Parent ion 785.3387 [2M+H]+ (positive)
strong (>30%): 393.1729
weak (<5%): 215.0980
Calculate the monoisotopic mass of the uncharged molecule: 392.1649. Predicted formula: C22H21FN4O2. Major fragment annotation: 215.0980 C13H12FN2+. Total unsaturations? 14. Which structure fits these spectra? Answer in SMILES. CC(=O)Nc1cccc(C(=O)NC2CCCc3c2cnn3-c2ccccc2F)c1. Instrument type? Bruker timsTOF Pro 2. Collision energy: 20 eV. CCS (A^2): 269.6.
